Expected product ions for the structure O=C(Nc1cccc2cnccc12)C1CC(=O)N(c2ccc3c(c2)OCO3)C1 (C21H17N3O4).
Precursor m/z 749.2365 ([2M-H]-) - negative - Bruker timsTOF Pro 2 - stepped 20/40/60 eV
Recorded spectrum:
**MAJOR (above 30% of base peak)** 225.0682 [C13H9N2O2-], 374.1148 [C21H16N3O4-]
**MINOR (below 5%)** 181.0771 [C12H9N2-], 182.0627 [C12H8NO-], 197.0716 [C12H9N2O-]
Collision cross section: 262.8
